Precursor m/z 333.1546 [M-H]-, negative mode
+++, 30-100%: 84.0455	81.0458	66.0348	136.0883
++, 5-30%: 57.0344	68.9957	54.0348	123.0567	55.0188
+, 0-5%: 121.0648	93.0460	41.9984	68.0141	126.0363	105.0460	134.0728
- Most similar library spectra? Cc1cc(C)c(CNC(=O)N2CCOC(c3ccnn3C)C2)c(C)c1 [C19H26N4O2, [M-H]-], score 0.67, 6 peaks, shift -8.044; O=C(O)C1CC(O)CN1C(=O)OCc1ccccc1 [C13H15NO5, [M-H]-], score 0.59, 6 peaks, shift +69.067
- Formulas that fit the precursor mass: C14H21F3N4O2 (+0.6 ppm), C12H18N10O2 (+1.4 ppm), C19H26O3S (+4.8 ppm), C13H26ClF3N2O2 (-4.8 ppm); 19 CHNOPSFCl formulas within 5 ppm
- Formula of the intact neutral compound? C14H21F3N4O2
- Precursor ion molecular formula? C14H20F3N4O2-
- Annotate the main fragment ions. 84.0455 C4H6NO-; 81.0458 C4H5N2-; 66.0348 C4H4N-
- Single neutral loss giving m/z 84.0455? C10H14F3N3O
- Telltale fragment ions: 41.9984 = cyanate
- SMILES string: CC(C)C(NC(=O)N1CCOC(c2ccnn2C)C1)C(F)(F)F
- MS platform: Orbitrap ID-X
- Which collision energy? NCE 60
